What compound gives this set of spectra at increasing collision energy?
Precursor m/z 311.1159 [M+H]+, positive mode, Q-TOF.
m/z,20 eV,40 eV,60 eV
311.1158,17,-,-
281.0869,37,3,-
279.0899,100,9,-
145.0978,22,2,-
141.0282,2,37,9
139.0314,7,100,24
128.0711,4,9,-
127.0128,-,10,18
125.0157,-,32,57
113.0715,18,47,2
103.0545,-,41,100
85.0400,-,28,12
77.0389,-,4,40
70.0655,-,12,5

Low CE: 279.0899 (C14H16ClN2O2+) most intense. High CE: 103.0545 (C8H7+) most intense.
{"fragments": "279.0899 C14H16ClN2O2+; 145.0978 C6H13N2O2+; 139.0314 C8H8Cl+; 125.0157 C7H6Cl+; 113.0715 C5H9N2O+; 103.0545 C8H7+; 85.0400 C3H5N2O+; 77.0389 C6H5+", "formula": "C15H19ClN2O3", "smiles": "c1ccc(Cl)cc1CCC(=O)NC1CCN(C(=O)OC)C1", "name": "methyl 3-[3-(3-chlorophenyl)propanamido]pyrrolidine-1-carboxylate"}
